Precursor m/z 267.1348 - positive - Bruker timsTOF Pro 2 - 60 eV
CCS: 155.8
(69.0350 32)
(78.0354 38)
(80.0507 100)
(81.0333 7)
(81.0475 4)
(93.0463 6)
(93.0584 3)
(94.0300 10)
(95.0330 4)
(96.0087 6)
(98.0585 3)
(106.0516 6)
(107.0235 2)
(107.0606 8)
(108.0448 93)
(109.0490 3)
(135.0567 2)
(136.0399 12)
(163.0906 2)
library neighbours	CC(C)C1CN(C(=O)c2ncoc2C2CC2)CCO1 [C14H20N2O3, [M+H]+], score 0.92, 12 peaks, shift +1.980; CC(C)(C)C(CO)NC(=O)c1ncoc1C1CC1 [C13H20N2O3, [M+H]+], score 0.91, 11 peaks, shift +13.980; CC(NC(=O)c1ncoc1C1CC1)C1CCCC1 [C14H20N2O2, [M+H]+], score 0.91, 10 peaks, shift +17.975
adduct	[M+H]+
candidate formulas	C16H17F3 (-2.7 ppm), C13H18N2O4 (+3.3 ppm), C8H19ClN6O2 (+6.5 ppm), C13H18F4O (-7.0 ppm); 17 CHNOPSFCl formulas within 10 ppm
formula	C13H18N2O4
fragments	136.0399 C7H6NO2+; 108.0448 C6H6NO+; 107.0606 C6H7N2+; 94.0300 C5H4NO+; 81.0333 C5H5O+; 80.0507 C5H6N+; 78.0354 C5H4N+; 69.0350 C4H5O+
rdbe	6
smiles	COCC1CN(C(=O)c2ncoc2C2CC2)CCO1
